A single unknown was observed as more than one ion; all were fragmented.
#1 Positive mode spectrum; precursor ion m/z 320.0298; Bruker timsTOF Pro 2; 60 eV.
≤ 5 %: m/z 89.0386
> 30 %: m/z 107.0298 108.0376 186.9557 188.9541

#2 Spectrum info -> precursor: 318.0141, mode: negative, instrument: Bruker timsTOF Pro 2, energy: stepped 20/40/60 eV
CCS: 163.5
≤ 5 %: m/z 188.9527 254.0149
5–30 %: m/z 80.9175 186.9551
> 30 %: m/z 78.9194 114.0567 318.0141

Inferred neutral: 319.0225 from 320.0298 as [M+H]+, 319.0214 from 318.0141 as [M-H]-
What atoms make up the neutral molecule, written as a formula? C12H15BrFNO3
Major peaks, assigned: from the [M+H]+ precursor, 186.9557 C7H5BrF+, 108.0376 C7H5F+, 107.0298 C7H4F+
Elucidated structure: CN(Cc1cc(Br)ccc1F)CC(C)(O)C(=O)O
